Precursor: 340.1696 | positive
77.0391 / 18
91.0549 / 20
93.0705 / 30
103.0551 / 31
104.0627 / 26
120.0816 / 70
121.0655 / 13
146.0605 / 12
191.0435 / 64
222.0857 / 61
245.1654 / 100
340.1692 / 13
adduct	[M+H]+
candidate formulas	C16H25N3O3S (+1.9 ppm), C15H30ClNO3S (-3.4 ppm), C11H23F2N7OS (-8.7 ppm); 42 CHNOPSFCl formulas within 10 ppm
formula	C16H25N3O3S
fragments	245.1654 C15H21N2O+; 120.0816 C8H10N+; 104.0627 C8H8+; 103.0551 C8H7+; 93.0705 C7H9+
smiles	CNS(=O)(=O)Cc1ccc(CNC(=O)NC2CCCCC2)cc1
instrument	Bruker timsTOF Pro 2
collision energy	stepped 20/40/60 eV
ccs	176.7
